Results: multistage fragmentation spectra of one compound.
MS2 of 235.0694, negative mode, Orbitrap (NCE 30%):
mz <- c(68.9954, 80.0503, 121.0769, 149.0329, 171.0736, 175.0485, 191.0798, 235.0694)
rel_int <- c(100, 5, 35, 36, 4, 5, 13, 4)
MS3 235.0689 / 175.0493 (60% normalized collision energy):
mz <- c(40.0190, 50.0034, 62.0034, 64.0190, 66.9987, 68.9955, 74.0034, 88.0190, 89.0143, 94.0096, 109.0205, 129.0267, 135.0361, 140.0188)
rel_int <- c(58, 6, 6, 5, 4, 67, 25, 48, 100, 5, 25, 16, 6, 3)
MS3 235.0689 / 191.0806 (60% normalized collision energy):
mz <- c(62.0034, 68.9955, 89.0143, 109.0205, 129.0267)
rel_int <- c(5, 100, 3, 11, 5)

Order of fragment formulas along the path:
C9H10F3N2O2-, minus C2H4O2 gives C7H6F3N2-
C9H10F3N2O2-, minus CO2 gives C8H10F3N2-
- What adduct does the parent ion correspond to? [M-H]-
- Identify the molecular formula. C9H11F3N2O2
- Elucidated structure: Cc1cn(C(C)(C)C(=O)O)nc1C(F)(F)F
